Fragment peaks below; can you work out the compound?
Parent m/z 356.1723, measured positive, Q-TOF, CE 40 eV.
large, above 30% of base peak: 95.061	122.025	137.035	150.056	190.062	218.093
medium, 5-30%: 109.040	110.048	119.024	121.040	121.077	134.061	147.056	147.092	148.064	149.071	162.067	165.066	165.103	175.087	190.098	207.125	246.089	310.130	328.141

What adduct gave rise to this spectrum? [M+H]+
Identify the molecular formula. C18H21N5O3
Report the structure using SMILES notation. CCOc1ncccc1-c1nnc(C2CCCOC2c2cnn(C)c2)o1
Exam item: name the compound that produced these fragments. 2-ethoxy-3-{5-[(2R,3R)-2-(1-methyl-1H-pyrazol-4-yl)oxan-3-yl]-1,3,4-oxadiazol-2-yl}pyridine
